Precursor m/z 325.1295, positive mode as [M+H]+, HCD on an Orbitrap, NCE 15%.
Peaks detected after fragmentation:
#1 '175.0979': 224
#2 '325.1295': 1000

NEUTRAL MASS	324.1222
CANDIDATE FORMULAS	C17H16N4O3 (-0.1 ppm), C16H24Cl2F2 (-0.3 ppm), C12H19F3N4OS (-2.9 ppm), C11H17N8O2P (+3.1 ppm), C12H25ClN4S2 (+4.0 ppm); 25 CHNOPSFCl formulas within 5 ppm
FORMULA	C17H16N4O3
FRAGMENTS	175.0979 C9H11N4+
SMILES	COc1ccc(O)c(C(=O)NCc2ccc(-n3ccnc3)nc2)c1
